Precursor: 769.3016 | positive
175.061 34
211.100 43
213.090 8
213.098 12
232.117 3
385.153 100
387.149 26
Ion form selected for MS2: [2M+H]+. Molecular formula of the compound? C19H21ClN6O. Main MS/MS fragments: 385.153 C19H22ClN6O+; 211.100 C11H16ClN2+; 175.061 C8H7N4O+. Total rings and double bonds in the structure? 12. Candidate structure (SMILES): Cn1cc(-c2n[nH]cc2C(=O)N2CCCN(c3ccccc3Cl)CC2)cn1. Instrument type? Bruker timsTOF Pro 2. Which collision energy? 40 eV. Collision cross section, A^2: 265.7.
